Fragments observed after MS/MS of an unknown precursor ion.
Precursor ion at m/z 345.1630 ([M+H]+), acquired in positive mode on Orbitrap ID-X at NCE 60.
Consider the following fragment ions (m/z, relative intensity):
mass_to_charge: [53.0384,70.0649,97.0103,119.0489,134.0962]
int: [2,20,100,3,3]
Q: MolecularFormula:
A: C19H24N2O2S
Q: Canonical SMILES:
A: N(C(=O)N(Cc1cccs1)C1CCOCC1)c1ccc(C)c(C)c1
